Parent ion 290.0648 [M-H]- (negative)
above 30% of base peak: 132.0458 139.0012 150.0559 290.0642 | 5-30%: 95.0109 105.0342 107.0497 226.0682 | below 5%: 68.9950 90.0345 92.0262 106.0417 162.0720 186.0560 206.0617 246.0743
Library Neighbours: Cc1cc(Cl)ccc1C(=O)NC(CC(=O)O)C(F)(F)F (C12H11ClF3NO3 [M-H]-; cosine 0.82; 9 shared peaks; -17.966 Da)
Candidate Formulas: C12H12F3NO4 (+0.8 ppm), C9H13N3O8 (+6.2 ppm), C9H20Cl2FN3S (-6.3 ppm), C7H15F2N3O5S (+7.0 ppm), C10H9F4N5O (-7.7 ppm); 42 CHNOPSFCl formulas within 10 ppm
Formula: C12H12F3NO4
Smiles: Cc1ccc(C(=O)NC(CC(=O)O)C(F)(F)F)c(O)c1
Name: 4,4,4-trifluoro-3-[(2-hydroxy-4-methylphenyl)formamido]butanoic acid
Instrument: Bruker timsTOF Pro 2
Collision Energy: stepped 20/40/60 eV
Ccs: 156.4
